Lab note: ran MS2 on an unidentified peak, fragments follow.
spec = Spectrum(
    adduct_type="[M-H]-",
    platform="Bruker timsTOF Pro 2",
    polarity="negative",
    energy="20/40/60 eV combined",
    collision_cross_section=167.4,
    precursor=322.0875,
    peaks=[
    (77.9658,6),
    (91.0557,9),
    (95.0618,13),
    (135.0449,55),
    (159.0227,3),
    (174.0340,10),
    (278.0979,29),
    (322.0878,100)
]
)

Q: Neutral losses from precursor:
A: CO2 (carbon dioxide) to 278.0979
Q: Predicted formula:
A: C14H17N3O4S
Q: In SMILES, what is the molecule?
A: Cc1c(S(=O)(=O)NCCc2ccc(C(=O)O)cc2)cnn1C
